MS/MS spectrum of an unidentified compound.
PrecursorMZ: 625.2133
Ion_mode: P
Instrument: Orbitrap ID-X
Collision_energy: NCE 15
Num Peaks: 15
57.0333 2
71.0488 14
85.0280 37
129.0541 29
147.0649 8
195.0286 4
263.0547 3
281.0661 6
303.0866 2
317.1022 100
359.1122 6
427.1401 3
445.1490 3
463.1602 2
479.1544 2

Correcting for [M+H]+, the parent compound comes out at 625.2133 - 1.0073 = 624.2060 Da.
Got 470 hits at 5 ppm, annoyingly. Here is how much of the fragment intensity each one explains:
C33H37ClN2O6S -0.1 ppm, 100%
C32H37N2O7PS +0.2 ppm, 100%
C30H40O10S2 -0.4 ppm, 100%
C29H36O15 +1.0 ppm, 100%
Coverage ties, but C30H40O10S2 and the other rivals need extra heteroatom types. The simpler C29H36O15 is right (+1.0 ppm; RDBE 12).
MS2 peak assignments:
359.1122 C19H19O7+, loss of C10H18O8
317.1022 C17H17O6+, loss of C12H20O9
281.0661 C13H13O7+, loss of C16H24O8
147.0649 C6H11O4+, loss of C23H26O11
129.0541 C6H9O3+, loss of C23H28O12
85.0280 C4H5O2+, loss of C25H32O13
71.0488 C4H7O+, loss of C25H30O14
Structural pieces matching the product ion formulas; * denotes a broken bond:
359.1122 *C(O)C(*)Oc1cc(O)c(C(=O)C=Cc2ccc(OC)c(O)c2)c(OC)c1
317.1022 *Oc1cc(O)c(C(=O)C=Cc2ccc(OC)c(O)c2)c(OC)c1
147.0649 *C1OC(C)C(O)C(O)C1O
85.0280 *C(C)C(O)C(*)O
Answer: Hesperidin methylchalcone; C29H36O15; COc1ccc(C=CC(=O)c2c(O)cc(OC3OC(COC4OC(C)C(O)C(O)C4O)C(O)C(O)C3O)cc2OC)cc1O
Be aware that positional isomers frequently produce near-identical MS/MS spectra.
